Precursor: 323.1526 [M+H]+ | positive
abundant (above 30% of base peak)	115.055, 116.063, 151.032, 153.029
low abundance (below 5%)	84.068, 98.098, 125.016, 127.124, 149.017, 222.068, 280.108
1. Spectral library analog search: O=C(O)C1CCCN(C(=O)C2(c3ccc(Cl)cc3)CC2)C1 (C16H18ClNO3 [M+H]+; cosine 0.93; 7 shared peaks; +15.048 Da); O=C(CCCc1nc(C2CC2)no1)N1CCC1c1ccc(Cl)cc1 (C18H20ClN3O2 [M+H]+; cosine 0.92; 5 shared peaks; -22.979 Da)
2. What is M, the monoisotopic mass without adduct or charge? 322.1448
3. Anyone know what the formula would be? C17H23ClN2O2
4. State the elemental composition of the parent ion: C17H24ClN2O2+
5. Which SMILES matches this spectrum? CC(O)CN1CCN(C(=O)C2(c3ccc(Cl)cc3)CC2)CC1
6. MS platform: Bruker timsTOF Pro 2
7. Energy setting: 40 eV
8. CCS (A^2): 177.7
